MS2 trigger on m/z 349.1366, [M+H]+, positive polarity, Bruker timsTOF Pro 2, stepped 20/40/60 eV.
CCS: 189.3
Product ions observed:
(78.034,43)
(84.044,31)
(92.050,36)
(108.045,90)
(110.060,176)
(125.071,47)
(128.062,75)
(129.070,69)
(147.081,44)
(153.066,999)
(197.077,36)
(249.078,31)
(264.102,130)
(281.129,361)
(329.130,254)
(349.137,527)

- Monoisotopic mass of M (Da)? 348.1285
- Looking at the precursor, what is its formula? C18H19F2N2O3+
- What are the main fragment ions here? 329.130 C18H18FN2O3+; 153.066 C7H9N2O2+; 110.060 C6H8NO+
- Interpret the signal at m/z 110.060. C6H8NO+
- Losses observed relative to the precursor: FH (hydrogen fluoride) to 329.130
- Composition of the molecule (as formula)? C18H18F2N2O3
- Anyone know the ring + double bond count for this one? 10
- Contained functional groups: amide; benzene ring; pyridine
- Proposed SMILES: Cn1ccc(C(=O)NC2CCCc3cc(OC(F)F)ccc32)cc1=O
- Molecule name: N-[6-(difluoromethoxy)-1,2,3,4-tetrahydronaphthalen-1-yl]-1-methyl-2-oxo-1,2-dihydropyridine-4-carboxamide
